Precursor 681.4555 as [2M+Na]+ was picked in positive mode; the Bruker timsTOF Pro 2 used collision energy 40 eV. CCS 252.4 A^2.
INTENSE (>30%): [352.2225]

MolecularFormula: C17H27N7
Peak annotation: 352.2225 C17H27N7Na+
